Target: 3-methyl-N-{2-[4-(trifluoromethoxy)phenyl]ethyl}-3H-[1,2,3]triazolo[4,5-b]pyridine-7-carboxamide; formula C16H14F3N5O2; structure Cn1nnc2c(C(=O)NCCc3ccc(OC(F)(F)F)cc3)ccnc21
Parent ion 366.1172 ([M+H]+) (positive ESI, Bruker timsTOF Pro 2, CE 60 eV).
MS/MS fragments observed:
strong (>30%): 77.039 78.035 103.055
medium (5-30%): 102.047 161.047 189.053
weak (<5%): 97.045 123.061
Ion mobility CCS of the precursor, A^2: 172.8
